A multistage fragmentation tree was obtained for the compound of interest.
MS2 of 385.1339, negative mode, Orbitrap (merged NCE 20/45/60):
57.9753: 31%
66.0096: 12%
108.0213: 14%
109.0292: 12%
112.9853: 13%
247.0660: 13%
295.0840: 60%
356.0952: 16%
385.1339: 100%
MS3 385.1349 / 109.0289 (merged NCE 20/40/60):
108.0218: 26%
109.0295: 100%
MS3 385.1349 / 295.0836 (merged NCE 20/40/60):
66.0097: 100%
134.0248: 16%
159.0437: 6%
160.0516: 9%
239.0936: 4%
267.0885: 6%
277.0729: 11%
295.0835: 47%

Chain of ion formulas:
C19H21N4O3S-, minus C13H16N4OS gives C6H5O2-
C19H21N4O3S-, minus C4H10S gives C15H11N4O3-
1. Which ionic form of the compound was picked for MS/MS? [M-H]-
2. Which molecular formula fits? C19H22N4O3S
3. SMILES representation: CCOc1cc(C2C3=C(CCCC3=O)Nc3nc(SCC)nn32)ccc1O
